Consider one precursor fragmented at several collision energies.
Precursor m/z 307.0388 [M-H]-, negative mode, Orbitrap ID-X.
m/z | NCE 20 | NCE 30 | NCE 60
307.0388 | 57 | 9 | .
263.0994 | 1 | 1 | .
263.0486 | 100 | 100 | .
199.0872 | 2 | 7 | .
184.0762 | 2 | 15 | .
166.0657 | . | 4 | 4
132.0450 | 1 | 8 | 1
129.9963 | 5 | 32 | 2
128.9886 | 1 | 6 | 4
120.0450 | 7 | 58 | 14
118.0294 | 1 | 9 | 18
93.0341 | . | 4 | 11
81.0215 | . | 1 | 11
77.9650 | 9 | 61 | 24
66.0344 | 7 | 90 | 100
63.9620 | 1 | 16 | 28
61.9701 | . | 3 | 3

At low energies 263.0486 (C12H11N2O3S-) dominates the spectrum; 66.0344 (C4H4N-) does so at high energies.
Question: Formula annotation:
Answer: C13H12N2O5S
Question: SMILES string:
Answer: N(C1COc2ccccc21)S(=O)(=O)c1c[nH]c(C(=O)O)c1
